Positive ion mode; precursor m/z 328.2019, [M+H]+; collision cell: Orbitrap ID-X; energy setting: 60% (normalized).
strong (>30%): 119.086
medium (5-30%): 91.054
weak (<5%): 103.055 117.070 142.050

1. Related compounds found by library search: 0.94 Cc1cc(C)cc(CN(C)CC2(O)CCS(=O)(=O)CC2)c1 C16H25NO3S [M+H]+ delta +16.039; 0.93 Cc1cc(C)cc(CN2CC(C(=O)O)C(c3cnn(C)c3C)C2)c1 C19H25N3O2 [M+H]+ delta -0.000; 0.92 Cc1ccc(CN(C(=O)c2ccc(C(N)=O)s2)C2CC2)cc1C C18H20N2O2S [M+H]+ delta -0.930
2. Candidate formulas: C19H25N3O2 (-0.2 ppm), C11H27ClFN7O (-1.0 ppm), C13H31Cl2N5 (-3.1 ppm), C14H25F4N3O (+3.8 ppm), C12H22FN9O (+4.6 ppm); 13 CHNOPSFCl formulas within 5 ppm
3. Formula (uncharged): C19H25N3O2
4. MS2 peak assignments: 119.086 C9H11+; 117.070 C9H9+; 91.054 C7H7+
5. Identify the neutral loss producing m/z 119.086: C10H15N3O2
6. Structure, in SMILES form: Cc1nc(C(=O)N2CCN(Cc3ccc(C)c(C)c3)CC2)c(C)o1
7. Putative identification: 1-(2,5-DIMETHYL-1,3-OXAZOLE-4-CARBONYL)-4-[(3,4-DIMETHYLPHENYL)METHYL]PIPERAZINE
